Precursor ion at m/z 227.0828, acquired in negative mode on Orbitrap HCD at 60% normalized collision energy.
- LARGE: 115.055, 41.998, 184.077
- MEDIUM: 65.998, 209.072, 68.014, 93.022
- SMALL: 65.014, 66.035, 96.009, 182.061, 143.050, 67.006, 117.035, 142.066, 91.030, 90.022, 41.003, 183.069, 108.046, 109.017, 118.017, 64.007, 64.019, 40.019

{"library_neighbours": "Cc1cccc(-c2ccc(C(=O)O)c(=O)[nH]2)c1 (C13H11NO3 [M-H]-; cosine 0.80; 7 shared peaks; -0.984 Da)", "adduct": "[M-H]-", "formula": "C13H12N2O2", "fragments": "209.072 C13H9N2O-, 184.077 C12H10NO-, 182.061 C12H8NO-, 93.022 C5H3NO-, 66.035 C4H4N-, 41.998 CNO-", "diagnostic_ions": "41.998 = cyanate", "class": "Organoheterocyclic compounds > Pyridines and derivatives > Pyridinecarboxylic acids and derivatives", "np_class": "Alkaloids > Nicotinic acid alkaloids > Pyridine alkaloids", "smiles": "NC(=O)c1c[nH]c(Cc2ccccc2)cc1=O", "name": "Aspernigrin A", "main_family": "Trichocomaceae"}
